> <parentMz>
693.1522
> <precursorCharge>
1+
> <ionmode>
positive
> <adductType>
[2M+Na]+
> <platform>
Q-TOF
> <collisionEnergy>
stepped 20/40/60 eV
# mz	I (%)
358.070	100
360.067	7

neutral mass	335.0803
formula	C14H16F3NO3S
